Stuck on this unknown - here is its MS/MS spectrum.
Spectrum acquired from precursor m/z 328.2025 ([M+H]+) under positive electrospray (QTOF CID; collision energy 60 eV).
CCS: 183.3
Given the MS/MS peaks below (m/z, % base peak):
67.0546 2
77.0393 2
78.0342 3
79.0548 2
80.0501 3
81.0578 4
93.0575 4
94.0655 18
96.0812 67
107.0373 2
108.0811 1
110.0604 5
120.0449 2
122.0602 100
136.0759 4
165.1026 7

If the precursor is [M+H]+, then M = 328.2025 - 1.0073 = 327.1952 Da.
My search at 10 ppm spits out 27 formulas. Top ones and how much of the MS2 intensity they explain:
C19H25N3O2 +1.7 ppm, 97%
C16H26FN3O3 -1.8 ppm, 97%
C17H30NO3P -3.4 ppm, 95%
C12H22FN9O +6.4 ppm, 97%
C16H29N3O2S -8.6 ppm, 97%
Coverage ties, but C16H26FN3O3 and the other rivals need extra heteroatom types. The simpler C19H25N3O2 is right (+1.7 ppm; RDBE 9).
Annotated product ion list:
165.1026 C9H13N2O+, loss of C10H13NO
136.0759 C8H10NO+, loss of C11H16N2O
122.0602 C7H8NO+, loss of C12H18N2O
110.0604 C6H8NO+, loss of C13H18N2O
96.0812 C6H10N+, loss of C13H16N2O2
94.0655 C6H8N+, loss of C13H18N2O2
93.0575 C6H7N+, loss of C13H19N2O2
81.0578 C5H7N+, loss of C14H19N2O2
78.0342 C5H4N+, loss of C14H22N2O2
Fragment-to-structure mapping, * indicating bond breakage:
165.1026 *CN1CCC(c2ncco2)CC1
136.0759 *CCC(CC*)c1ncco1
96.0812 *CN1CCC(*)CC1
93.0575 *Nc1ccccc1*
This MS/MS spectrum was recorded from CC(C)c1ccccc1NC(=O)CN1CCC(c2ncco2)CC1, which has the formula C19H25N3O2.
